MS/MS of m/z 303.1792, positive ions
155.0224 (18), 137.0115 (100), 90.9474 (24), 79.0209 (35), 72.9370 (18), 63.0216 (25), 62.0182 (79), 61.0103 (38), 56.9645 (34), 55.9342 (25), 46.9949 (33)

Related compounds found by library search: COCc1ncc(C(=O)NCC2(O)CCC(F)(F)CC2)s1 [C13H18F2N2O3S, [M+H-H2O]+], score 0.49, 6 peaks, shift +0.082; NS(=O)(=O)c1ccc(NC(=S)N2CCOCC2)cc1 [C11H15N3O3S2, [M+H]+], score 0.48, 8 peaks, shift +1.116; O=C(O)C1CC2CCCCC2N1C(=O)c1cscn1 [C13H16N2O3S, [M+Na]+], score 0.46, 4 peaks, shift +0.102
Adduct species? [M+Na]+
Candidate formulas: C14H24N4O2 (+0.2 ppm), C9H25ClN8 (+3.2 ppm), C11H25FN4O3 (-3.9 ppm), C13H28O6 (+5.0 ppm)
Which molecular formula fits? C14H24N4O2
Structure, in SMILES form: CC(NC(=O)Nc1ccn(C(C)C)n1)C1CCCCO1
Instrument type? Orbitrap ID-X
Which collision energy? NCE 60
